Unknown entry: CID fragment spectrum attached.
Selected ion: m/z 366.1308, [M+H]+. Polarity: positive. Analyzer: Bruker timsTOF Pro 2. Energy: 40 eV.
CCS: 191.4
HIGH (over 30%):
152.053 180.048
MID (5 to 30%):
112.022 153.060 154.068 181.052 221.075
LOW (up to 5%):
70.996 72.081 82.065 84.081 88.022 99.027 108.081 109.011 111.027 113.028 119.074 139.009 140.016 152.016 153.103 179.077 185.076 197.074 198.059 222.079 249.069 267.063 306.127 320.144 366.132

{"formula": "C17H23N3O2S2", "smiles": "C1(Cc2nc(C)c(C(=O)N3CSCC3C(=O)N(C)C3CC3)s2)CC1"}
